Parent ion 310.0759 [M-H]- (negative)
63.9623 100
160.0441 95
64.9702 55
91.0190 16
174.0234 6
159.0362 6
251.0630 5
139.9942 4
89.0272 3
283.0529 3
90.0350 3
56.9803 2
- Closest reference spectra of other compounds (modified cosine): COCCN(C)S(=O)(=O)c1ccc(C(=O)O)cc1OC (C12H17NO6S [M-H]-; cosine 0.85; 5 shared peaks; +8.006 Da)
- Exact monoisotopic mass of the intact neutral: 311.0827
- What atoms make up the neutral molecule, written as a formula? C14H17NO5S
- For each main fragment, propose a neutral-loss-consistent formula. 174.0234 C6H8NO3S-, 160.0441 C6H10NO2S-, 91.0190 C6H3O-, 64.9702 HO2S-, 63.9623 O2S-
- Best-matching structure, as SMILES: COc1cc(C(=O)O)ccc1S(=O)(=O)NC1CC=CCC1
- Instrument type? Orbitrap ID-X
- CE: NCE 60
